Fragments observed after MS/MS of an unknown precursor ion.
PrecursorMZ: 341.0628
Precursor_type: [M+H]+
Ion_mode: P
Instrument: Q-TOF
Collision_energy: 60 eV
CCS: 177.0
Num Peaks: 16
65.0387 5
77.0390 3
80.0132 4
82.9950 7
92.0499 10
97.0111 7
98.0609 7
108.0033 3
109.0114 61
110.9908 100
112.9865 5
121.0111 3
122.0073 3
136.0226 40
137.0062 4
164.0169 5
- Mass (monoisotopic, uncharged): 340.0551
- Parent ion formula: C14H17N2O4S2+
- The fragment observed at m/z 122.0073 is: C6H4NS+
- Loss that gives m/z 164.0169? C6H11NO3S
- Which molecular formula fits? C14H16N2O4S2
- Anyone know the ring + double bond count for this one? 8
- Canonical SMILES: CC(C(=O)NC1CC1)S(=O)(=O)Cc1cc(-c2cccs2)on1
- Which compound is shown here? N-cyclopropyl-2-{[5-(thiophen-2-yl)-1,2-oxazol-3-yl]methanesulfonyl}propanamide
